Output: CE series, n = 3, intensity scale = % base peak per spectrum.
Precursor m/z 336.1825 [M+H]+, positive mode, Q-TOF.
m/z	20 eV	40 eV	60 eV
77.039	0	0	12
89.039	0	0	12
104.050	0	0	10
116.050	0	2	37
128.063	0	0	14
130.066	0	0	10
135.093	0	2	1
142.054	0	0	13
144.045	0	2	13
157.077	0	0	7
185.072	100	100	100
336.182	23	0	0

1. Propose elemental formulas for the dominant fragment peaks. 185.072 C11H9N2O+; 142.054 C9H6N2+; 116.050 C8H6N+; 77.039 C6H5+
2. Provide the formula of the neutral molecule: C19H21N5O
3. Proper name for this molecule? 3-methyl-4-[2-(1-methyl-1H-pyrazol-4-yl)pyrrolidine-1-carbonyl]-1-phenyl-1H-pyrazole
4. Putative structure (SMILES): Cc1nn(-c2ccccc2)cc1C(=O)N1CCCC1c1cnn(C)c1
